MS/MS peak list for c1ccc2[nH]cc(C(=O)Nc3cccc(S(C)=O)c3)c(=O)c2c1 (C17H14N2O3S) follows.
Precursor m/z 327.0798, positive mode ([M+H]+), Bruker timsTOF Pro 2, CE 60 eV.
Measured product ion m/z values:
116.050 / 100 (C8H6N+),
144.045 / 38 (C9H6NO+),
172.040 / 37 (C10H6NO2+),
89.039 / 33,
128.050 / 15 (C9H6N+),
93.058 / 8 (C6H7N+),
246.080 / 5 (C16H10N2O+),
171.056 / 5 (C10H7N2O+),
139.046 / 3 (C7H9NS+),
106.066 / 3
CCS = 169.0
